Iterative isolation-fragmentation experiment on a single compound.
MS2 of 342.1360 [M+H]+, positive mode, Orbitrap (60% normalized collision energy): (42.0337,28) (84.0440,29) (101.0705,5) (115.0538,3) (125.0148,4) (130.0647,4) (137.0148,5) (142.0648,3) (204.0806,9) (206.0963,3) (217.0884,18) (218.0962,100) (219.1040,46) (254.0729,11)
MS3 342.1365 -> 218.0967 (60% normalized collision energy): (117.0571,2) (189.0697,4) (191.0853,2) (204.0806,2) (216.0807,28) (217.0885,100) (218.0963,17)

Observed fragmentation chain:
C19H21ClN3O+ -(C3H9ClN2O)-> C16H12N+
Question: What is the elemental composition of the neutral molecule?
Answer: C19H20ClN3O
Question: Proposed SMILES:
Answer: NC(=O)CCNCC(c1ccccc1Cl)c1c[nH]c2ccccc12
